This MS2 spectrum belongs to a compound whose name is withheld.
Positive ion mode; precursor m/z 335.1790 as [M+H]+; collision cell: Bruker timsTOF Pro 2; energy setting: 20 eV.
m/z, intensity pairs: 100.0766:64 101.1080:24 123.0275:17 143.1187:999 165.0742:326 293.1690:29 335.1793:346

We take [M+H]+, so the intact neutral weighs 335.1790 - 1.0073 = 334.1717 Da.
My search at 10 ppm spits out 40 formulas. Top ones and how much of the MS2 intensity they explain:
C18H26N2O2S +0.7 ppm, 100%
C10H22N8O5 +1.2 ppm, 100%
C15H27FN2O3S -2.7 ppm, 100%
C11H23FN8OS +5.3 ppm, 100%
The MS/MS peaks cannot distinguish C18H26N2O2S from C10H22N8O5. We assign C18H26N2O2S (+0.7 ppm error, RDBE 7).
Observed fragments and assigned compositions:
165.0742 C10H13S+, loss of C8H14N2O2
143.1187 C7H15N2O+, loss of C11H12OS
100.0766 C5H10NO+, loss of C13H17NOS
Each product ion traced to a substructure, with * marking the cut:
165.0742 *C(Sc1ccccc1)C(C)C
143.1187 *N1CCCN(C(C)=O)CC1
The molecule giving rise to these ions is CC(=O)N1CCCN(C(=O)C(Sc2ccccc2)C(C)C)CC1 (C18H26N2O2S).
